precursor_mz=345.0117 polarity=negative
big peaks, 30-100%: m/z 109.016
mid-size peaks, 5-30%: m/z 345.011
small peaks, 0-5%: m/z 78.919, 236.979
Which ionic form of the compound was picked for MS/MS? [M-H]-. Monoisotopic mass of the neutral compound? 346.0178. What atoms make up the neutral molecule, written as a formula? C13H11BrN6O. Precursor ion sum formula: C13H10BrN6O-. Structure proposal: Cc1cc(C(=O)Nc2nnc[nH]2)nn1-c1ccc(Br)cc1. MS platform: Bruker timsTOF Pro 2. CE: 20/40/60 eV combined. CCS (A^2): 173.3.
